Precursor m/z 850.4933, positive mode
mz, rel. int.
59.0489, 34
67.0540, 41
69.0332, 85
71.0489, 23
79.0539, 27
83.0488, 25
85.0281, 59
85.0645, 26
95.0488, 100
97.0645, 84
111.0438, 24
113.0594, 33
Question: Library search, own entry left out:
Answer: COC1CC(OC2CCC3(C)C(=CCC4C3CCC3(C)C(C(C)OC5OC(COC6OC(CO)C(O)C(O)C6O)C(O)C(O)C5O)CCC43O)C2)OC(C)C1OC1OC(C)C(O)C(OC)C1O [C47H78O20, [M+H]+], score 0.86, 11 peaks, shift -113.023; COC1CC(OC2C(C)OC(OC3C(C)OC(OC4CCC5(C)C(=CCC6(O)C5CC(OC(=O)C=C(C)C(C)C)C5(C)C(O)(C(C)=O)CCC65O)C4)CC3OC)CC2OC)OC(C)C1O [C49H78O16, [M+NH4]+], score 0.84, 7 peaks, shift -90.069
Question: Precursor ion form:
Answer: [M+NH4]+
Question: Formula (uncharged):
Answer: C45H68O14
Question: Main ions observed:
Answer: 113.0594 C6H9O2+; 97.0645 C6H9O+; 95.0488 C6H7O+; 85.0281 C4H5O2+; 79.0539 C6H7+; 69.0332 C4H5O+; 67.0540 C5H7+; 59.0489 C3H7O+
Question: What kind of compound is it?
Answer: Steroid esters
Question: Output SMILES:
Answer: CC=C(C)C(=O)OC1C2C3(C)CCC(OC4CC(OC)C(OC5OC(C)C(O)C(OC)C5O)C(C)O4)CC3CCC23OC32CCC(C(C)=O)C2(C)C1OC(=O)C(C)=CC
Question: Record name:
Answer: Marsdenoside B
Question: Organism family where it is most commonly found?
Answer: Apocynaceae
Question: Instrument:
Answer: Orbitrap ID-X
Question: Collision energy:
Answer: 60% (normalized)
